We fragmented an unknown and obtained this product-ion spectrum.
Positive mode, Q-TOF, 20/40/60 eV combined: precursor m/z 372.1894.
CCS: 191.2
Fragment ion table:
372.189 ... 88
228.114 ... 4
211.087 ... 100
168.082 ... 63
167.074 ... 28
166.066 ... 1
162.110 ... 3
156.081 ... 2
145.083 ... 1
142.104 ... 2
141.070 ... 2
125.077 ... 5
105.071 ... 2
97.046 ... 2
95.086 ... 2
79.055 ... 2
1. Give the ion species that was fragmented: [M+H]+
2. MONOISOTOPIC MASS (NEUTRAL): 371.1809
3. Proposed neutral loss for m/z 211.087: C8H13F2N
4. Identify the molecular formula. C21H23F2N3O
5. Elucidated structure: O=C(NCc1cccc(-c2ccccn2)c1)NC1CCC2(CC1)CC2(F)F
